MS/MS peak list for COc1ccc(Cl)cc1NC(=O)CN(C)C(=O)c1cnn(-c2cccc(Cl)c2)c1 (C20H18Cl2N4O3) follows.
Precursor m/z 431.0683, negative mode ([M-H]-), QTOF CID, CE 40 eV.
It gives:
106.0176: 14; 121.0413: 56 = C6H5N2O-; 126.0117: 11 = C6H5ClN-; 140.9989: 41; 156.0220: 9 = C7H7ClNO-; 167.9857: 79 = C7H3ClNO2-; 177.0230: 36 = C9H6ClN2-; 195.0331: 7 = C9H8ClN2O-; 227.0594: 52 = C10H12ClN2O2-; 248.0595: 28 = C12H11ClN3O-; 259.0154: 100; 274.0403: 45
CCS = 199.2
